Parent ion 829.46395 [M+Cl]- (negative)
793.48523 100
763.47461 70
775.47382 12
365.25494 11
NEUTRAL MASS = 794.4942
FORMULA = C43H66N6O8
NEUTRAL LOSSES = ClH (hydrogen chloride) to 793.48523
GROUPS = ester; amide; alcohol; methoxy; tertiary amine; benzene ring
SMILES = CCN(CC)CCCCC(NC(=O)C(CC(C)C)NC(=O)C(C)NC(=O)C(Cc1ccccc1)NC(=O)c1ccc(C(C)(C)C)cc1)C(=O)NC(CO)C(=O)OC
INSTRUMENT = Orbitrap ID-X
COLLISION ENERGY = 20% (normalized)
